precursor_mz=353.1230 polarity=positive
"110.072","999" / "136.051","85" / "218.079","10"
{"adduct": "[M+H]+", "neutral_mass": "352.1147", "candidate_formulas": "C16H15F3N4O2 (+2.9 ppm), C12H23F3O6S (-2.9 ppm), C14H20N6OS2 (+4.9 ppm); 96 CHNOPSFCl formulas within 10 ppm", "formula": "C16H15F3N4O2", "precursor_ion": "C16H16F3N4O2+", "groups": "urea, benzene ring, trifluoromethyl", "name": "1-(3-methylpyridazin-4-yl)-3-{1-[3-(trifluoromethoxy)phenyl]cyclopropyl}urea", "smiles": "FC(F)(F)Oc1cccc(C2(NC(=O)Nc3ccnnc3C)CC2)c1", "instrument": "Bruker timsTOF Pro 2", "collision_energy": "40 eV", "ccs": "174.7"}
